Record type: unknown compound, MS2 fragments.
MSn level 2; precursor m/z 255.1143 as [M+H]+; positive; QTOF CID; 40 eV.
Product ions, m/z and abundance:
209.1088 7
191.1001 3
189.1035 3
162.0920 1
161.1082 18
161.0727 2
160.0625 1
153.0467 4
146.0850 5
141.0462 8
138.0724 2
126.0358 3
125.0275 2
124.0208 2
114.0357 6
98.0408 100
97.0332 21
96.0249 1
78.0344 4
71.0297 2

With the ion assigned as [M+H]+, the free molecule has mass 255.1143 - 1.0073 = 254.1070.
Within 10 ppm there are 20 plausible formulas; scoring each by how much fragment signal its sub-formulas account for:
C12H15FN2O3 +1.4 ppm, 100%
C10H17F3N2S +2.2 ppm, 69%
C9H16F2N2O4 -3.1 ppm, 91%
C6H16FN6O2P +5.5 ppm, 89%
C10H12F2N6 -8.4 ppm, 88%
Top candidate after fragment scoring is C12H15FN2O3 at +1.4 ppm with RDBE 6.
Major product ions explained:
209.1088 C11H14FN2O+, loss of formic acid (or H2O + CO) (CH2O2)
153.0467 C7H6FN2O+, loss of C5H10O2
141.0462 C6H6FN2O+, loss of C6H10O2
126.0358 C6H5FNO+, loss of C6H11NO2
98.0408 C5H5FN+, loss of C7H11NO3
97.0332 C5H4FN+, loss of C7H12NO3
78.0344 C5H4N+, loss of C7H12FNO3
Structural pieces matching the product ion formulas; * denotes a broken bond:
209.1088 *C(NC(=O)c1ccncc1F)C(C)CC
153.0467 *C(*)NC(=O)c1ccncc1F
141.0462 *NC(=O)c1ccncc1F
126.0358 *C(=O)c1ccncc1F
This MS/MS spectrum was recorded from CCC(C)C(NC(=O)c1ccncc1F)C(=O)O, which has the formula C12H15FN2O3.
